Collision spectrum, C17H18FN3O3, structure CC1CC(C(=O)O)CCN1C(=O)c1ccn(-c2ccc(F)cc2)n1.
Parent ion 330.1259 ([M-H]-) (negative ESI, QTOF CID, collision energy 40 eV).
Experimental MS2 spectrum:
above 30% of base peak: 161.052
5-30%: 110.041,134.041
below 5%: 330.124
CCS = 192.2
